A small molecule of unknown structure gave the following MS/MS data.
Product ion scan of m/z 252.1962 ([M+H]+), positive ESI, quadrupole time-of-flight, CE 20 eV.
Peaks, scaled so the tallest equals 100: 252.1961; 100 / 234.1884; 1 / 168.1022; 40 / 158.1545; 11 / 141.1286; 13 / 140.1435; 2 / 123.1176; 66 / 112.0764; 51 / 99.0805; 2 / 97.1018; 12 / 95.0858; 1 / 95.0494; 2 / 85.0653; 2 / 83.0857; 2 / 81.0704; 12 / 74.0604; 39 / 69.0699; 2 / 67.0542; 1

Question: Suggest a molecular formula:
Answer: C15H25NO2
Question: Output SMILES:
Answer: CC(C)(C)C1CC(NC(=O)C2CC=CC2)CCO1
